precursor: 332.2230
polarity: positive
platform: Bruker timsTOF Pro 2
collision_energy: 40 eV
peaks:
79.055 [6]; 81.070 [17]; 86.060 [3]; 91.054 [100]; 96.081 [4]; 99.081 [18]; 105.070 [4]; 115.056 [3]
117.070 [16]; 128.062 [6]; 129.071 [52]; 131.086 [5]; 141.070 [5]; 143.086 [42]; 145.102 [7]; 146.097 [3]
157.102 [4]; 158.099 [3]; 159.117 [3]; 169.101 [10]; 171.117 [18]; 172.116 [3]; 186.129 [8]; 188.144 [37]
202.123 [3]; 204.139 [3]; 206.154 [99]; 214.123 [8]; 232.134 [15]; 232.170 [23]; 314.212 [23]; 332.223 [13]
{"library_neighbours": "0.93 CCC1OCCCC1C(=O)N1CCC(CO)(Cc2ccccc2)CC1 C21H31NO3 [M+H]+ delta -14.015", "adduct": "[M+H]+", "candidate_formulas": "C20H29NO3 (+3.0 ppm), C18H26FN5 (-4.5 ppm), C13H26FN7O2 (+7.6 ppm), C15H27F2N5O (-8.0 ppm); 12 CHNOPSFCl formulas within 10 ppm", "formula": "C20H29NO3", "smiles": "CC1OCCCC1C(=O)N1CCC(CO)(Cc2ccccc2)CC1", "name": "{4-benzyl-1-[(2S,3S)-2-methyloxane-3-carbonyl]piperidin-4-yl}methanol"}
